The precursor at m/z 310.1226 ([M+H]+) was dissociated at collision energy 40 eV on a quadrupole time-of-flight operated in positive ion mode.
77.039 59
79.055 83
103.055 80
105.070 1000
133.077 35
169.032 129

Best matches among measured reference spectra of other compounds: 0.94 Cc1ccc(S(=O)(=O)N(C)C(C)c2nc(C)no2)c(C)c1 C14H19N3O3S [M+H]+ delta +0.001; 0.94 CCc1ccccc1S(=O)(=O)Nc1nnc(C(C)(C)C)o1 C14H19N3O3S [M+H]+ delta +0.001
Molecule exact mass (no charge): 309.1147
Which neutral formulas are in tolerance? C14H19N3O3S (+2.0 ppm), C12H21FNO5P (+3.8 ppm), C16H17F2NO3 (-7.5 ppm), C15H20NO4P (+7.5 ppm), C7H19F3N5O3P (-7.9 ppm); 38 CHNOPSFCl formulas within 10 ppm
Molecular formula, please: C14H19N3O3S
Notable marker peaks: 77.039 = phenyl
Top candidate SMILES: CCc1noc(CN(C)S(=O)(=O)c2ccc(C)c(C)c2)n1
